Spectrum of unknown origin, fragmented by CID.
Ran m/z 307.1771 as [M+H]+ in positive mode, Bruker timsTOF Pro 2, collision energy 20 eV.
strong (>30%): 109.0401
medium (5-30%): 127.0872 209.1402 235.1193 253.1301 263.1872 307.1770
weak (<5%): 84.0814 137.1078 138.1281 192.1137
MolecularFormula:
C15H22N4O3
Annotation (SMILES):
Cn1cc(C(=O)NC2CCN(C(=O)OCC3CC3)CC2)cn1
